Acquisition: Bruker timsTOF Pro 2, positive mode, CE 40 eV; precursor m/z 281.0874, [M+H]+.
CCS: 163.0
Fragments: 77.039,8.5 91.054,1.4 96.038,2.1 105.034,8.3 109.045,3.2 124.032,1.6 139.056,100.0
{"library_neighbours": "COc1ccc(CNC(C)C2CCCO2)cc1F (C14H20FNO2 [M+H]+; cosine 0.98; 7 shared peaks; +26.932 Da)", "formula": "C12H13FN4OS", "fragments": "139.056 C8H8FO+, 105.034 C7H5O+, 77.039 C6H5+", "groups": "methoxy; thioether; benzene ring; pyrimidine; aryl fluoride", "name": "2-{[(3-fluoro-4-methoxyphenyl)methyl]sulfanyl}pyrimidine-4,6-diamine", "smiles": "COc1ccc(CSc2nc(N)cc(N)n2)cc1F"}
